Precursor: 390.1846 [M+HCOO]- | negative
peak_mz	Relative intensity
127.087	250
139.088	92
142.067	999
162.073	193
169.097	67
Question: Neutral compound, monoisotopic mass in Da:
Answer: 345.1864
Question: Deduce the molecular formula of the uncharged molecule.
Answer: C16H25F2N3O3
Question: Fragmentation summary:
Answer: 162.073 C7H10F2NO-; 142.067 C7H9FNO-; 127.087 C6H11N2O-
Question: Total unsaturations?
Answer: 5
Question: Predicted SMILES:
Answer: CC(=O)N1CCN(C(=O)CCNC(=O)C2CCC(F)(F)CC2)CC1
Question: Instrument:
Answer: Bruker timsTOF Pro 2
Question: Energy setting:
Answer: 40 eV
Question: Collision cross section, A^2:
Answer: 192.2
